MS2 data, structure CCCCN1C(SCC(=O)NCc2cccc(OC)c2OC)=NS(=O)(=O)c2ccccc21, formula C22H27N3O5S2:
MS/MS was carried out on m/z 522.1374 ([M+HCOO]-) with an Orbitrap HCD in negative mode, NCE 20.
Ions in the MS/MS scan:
strong (>30%): 253.0642
medium (5-30%): 44.9976 402.1487
weak (<5%): 476.1311 283.0568
